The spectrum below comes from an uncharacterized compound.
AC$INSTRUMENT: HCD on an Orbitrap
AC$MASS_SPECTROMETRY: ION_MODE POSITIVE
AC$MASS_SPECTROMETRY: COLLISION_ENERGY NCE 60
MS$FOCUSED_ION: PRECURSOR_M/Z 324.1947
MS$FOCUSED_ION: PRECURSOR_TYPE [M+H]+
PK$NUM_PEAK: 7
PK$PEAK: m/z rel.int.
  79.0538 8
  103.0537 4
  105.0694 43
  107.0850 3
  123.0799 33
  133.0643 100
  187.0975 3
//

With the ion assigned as [M+H]+, the free molecule has mass 324.1947 - 1.0073 = 323.1874.
My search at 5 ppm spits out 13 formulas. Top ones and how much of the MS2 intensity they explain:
C16H26ClN5 -0.8 ppm, 30%
C14H22FN7O +1.4 ppm, 99%
C21H25NO2 -3.4 ppm, 99%
C19H24F3N +4.1 ppm, 30%
C17H21N7 +4.9 ppm, 30%
Candidate C21H25NO2 preferred (-3.4 ppm, RDBE 10); candidates such as C14H22FN7O achieve the same coverage only with more heteroatom kinds.
Assigned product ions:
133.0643 C9H9O+, loss of C12H17NO
107.0850 C8H11+, loss of C13H15NO2
105.0694 C8H9+, loss of C13H17NO2
103.0537 C8H7+, loss of C13H19NO2
79.0538 C6H7+, loss of C15H19NO2
Our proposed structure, Cc1cc(C)cc(C(=O)NCC2(c3ccccc3)CCOCC2)c1, matches the formula C21H25NO2.
